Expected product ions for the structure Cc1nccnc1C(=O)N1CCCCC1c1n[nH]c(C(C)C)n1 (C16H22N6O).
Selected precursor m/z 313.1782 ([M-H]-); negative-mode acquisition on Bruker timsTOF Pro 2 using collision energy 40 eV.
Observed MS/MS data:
- 176.120  100% <C10H14N3->
- 160.088  42% <C9H10N3->
- 219.125  19% <C11H15N4O->
- 136.053  18% <C6H6N3O->
- 149.096  13%
- 161.096  9%
- 93.046  5% <C5H5N2->
- 123.080  5%
- 150.104  3% <C8H12N3->
CCS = 177.1
